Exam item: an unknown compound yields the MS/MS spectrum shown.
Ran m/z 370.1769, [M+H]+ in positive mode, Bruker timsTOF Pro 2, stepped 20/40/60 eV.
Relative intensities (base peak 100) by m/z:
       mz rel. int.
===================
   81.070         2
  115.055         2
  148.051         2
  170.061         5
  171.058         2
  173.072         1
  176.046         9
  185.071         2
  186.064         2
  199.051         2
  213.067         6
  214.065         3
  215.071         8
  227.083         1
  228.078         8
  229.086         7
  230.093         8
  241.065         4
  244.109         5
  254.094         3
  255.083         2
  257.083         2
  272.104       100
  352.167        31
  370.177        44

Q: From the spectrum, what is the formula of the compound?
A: C20H23N3O4
Q: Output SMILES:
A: O=C(NC1CCCCC1O)c1cc(-c2cc(C)oc2C)nc2onc(C)c12
Q: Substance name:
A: 6-(2,5-dimethylfuran-3-yl)-N-[(1R,2R)-2-hydroxycyclohexyl]-3-methyl-[1,2]oxazolo[5,4-b]pyridine-4-carboxamide
